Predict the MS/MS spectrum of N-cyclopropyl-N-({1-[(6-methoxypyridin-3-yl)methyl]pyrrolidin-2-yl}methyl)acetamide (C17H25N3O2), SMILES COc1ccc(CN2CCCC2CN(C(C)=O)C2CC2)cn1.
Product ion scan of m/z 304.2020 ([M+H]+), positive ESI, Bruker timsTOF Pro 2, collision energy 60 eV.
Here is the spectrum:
- INTENSE (over 30%): 94.066 [C6H8N+],122.061 [C7H8NO+]
- MODERATE (5 to 30%): 67.055 [C5H7+],78.034 [C5H4N+],84.081 [C5H10N+],92.050 [C6H6N+],93.058 [C6H7N+],126.092 [C7H12NO+]
